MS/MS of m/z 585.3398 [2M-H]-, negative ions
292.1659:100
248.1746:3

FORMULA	C15H23N3O3
FRAGMENTS	292.1659 C15H22N3O3-
INSTRUMENT	Bruker timsTOF Pro 2
COLLISION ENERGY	40 eV
CCS	240.7
